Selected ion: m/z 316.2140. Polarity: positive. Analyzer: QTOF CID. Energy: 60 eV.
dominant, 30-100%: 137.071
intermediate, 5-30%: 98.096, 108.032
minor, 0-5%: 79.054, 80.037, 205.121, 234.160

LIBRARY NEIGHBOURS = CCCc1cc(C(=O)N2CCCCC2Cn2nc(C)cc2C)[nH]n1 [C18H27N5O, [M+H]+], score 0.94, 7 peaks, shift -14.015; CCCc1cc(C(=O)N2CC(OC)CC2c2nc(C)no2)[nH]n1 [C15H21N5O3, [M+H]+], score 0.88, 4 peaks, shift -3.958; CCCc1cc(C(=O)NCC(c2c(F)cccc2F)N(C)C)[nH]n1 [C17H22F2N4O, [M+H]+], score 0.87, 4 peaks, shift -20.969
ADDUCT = [M+H]+
CANDIDATE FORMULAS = C17H25N5O (+2.6 ppm), C11H27F2N5O3 (-4.7 ppm), C12H25F4N5 (+6.7 ppm); 10 CHNOPSFCl formulas within 10 ppm
FORMULA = C17H25N5O
PRECURSOR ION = C17H26N5O+
FRAGMENTS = 234.160 C13H20N3O+; 205.121 C11H15N3O+; 137.071 C7H9N2O+; 98.096 C6H12N+; 80.037 C4H4N2+
GROUPS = amide; piperidine; pyrazole
SMILES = CCCc1cc(C(=O)N2CCCCC2Cn2cc(C)cn2)[nH]n1
